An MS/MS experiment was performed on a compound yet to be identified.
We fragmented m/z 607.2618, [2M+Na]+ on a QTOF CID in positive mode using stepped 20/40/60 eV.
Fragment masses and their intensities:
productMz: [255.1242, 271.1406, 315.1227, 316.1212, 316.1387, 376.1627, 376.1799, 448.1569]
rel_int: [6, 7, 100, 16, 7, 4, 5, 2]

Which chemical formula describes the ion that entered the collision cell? C28H40N8NaO2S2+
Formula: C14H20N4OS
What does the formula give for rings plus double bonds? 7
Enter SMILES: c1(C(C)C)nc(C)c(C(=O)N(C)Cc2cnn(C)c2)s1
